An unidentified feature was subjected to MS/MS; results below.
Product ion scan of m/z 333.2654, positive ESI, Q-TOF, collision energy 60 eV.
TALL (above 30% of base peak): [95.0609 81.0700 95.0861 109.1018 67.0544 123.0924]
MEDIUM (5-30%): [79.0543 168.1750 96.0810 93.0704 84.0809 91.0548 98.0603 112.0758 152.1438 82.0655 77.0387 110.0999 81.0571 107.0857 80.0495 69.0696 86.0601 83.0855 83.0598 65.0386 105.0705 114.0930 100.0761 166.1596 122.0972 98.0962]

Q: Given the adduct [M+H]+, what is the neutral mass? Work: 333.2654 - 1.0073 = 332.2581 Da.
Only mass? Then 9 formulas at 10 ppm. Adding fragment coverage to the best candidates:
C19H32N4O +1.5 ppm, 98%
C16H33FN4O2 -1.9 ppm, 59%
C17H37N2O2P -3.4 ppm, 59%
C12H29FN10 +6.2 ppm, 92%
C16H36N4OS -8.6 ppm, 59%
Unlike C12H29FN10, C19H32N4O can explain m/z 114.0930, namely as C6H12NO+.
Best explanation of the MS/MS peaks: C19H32N4O (+1.5 ppm, RDBE 6).
What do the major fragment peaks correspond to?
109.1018 C8H13+, loss of C11H20N4O
95.0861 C7H11+, loss of C12H22N4O
95.0609 C5H7N2+, loss of C14H26N2O
81.0700 C6H9+, loss of C13H24N4O
67.0544 C5H7+, loss of C14H26N4O
Structure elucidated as n1(C)cc(CC(C)NC(=O)N2CCCC3(CCCCC3)CC2)cn1; its formula is C19H32N4O.
